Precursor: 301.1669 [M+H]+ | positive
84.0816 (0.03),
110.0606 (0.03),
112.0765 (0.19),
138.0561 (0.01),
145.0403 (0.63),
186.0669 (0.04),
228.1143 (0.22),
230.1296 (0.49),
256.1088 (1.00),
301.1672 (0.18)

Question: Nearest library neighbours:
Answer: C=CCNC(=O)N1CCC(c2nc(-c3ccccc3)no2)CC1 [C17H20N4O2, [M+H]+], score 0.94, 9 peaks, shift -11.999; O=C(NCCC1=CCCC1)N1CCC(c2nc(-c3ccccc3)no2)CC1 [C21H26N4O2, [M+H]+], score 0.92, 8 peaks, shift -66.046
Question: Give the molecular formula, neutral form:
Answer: C16H20N4O2
Question: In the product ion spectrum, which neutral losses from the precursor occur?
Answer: C2H7N (dimethylamine or ethylamine) to 256.1088
Question: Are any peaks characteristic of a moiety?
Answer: 84.0816 = tetrahydropyridinium (piperidine type)
Question: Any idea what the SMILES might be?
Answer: CCNC(=O)N1CCC(c2nc(-c3ccccc3)no2)CC1
Question: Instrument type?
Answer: Bruker timsTOF Pro 2
Question: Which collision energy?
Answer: 20 eV
Question: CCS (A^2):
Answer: 168.2
